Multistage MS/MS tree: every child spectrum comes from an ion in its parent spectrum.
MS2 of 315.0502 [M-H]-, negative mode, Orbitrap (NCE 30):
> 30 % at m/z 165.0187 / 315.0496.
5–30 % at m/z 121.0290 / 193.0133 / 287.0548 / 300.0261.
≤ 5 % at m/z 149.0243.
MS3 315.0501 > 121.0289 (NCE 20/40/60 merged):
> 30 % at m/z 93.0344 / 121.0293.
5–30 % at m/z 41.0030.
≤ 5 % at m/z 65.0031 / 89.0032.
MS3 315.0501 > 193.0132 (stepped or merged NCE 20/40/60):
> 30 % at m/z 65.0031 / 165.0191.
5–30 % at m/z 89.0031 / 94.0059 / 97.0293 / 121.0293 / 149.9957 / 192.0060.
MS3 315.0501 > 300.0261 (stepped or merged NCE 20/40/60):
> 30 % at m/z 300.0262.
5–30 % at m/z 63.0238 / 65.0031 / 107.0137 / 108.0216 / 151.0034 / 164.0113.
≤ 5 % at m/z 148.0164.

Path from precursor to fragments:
C16H11O7- -(C7H6O2)-> C9H5O5-
C16H11O7- -(CH3)-> C15H8O7-
Formula: C16H12O7
Class: Flavones
Smiles: COc1cc(O)c2c(=O)c(O)c(-c3ccc(O)c(O)c3)oc2c1
Name: Rhamnetin
Reported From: Vellozia streptophylla, Chromolaena odorata and others
